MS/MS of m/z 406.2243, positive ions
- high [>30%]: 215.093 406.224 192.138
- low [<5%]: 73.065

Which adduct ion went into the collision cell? [M+H]+. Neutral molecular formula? C23H27N5O2. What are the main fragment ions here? 215.093 C11H11N4O+; 192.138 C12H18NO+. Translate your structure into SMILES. O=C(Nc1ccc(-n2nc(C)cc2C)nc1)N1CCCC1Cc1cccc(OC)c1. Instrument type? Orbitrap ID-X. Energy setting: NCE 20.
